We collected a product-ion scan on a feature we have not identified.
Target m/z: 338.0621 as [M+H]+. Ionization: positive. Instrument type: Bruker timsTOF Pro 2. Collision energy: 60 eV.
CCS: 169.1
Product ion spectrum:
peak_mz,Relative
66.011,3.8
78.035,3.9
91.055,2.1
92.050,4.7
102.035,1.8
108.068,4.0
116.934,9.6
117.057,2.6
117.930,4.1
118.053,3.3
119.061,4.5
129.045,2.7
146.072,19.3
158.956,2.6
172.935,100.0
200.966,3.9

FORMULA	C13H16BrN5O
SMILES	CCn1ncc(Br)c1C(=O)Nc1cccnc1N(C)C
NAME	4-bromo-N-[2-(dimethylamino)pyridin-3-yl]-1-ethyl-1H-pyrazole-5-carboxamide
